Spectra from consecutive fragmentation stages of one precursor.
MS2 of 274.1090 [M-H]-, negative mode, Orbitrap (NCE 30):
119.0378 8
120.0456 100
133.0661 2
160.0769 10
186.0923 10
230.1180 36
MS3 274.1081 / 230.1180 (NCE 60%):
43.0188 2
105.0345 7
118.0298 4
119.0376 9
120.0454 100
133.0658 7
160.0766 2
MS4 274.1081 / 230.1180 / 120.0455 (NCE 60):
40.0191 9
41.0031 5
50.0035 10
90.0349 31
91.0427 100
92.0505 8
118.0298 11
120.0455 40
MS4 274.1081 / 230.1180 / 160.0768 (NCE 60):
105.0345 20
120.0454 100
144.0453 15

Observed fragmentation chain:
C15H16NO4-, minus CO2 gives C14H16NO2-, minus C7H10O gives C7H6NO-
C15H16NO4-, minus CO2 gives C14H16NO2-, minus C4H6O gives C10H10NO-
1. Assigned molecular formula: C15H17NO4
2. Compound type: Benzene and substituted derivatives / Benzoyl derivatives
3. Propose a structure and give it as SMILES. C(=O)c1ccc(NC2CC(=O)OC2C=CC(C)O)cc1
4. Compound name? Obscurolide A2
